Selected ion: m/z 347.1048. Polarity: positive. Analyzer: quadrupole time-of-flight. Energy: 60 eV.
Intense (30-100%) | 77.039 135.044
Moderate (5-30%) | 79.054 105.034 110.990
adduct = [M+H]+
formula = C17H18N2O4S
smiles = CN(Cc1ccc2c(c1)OCO2)C(=O)CCNC(=O)c1cccs1
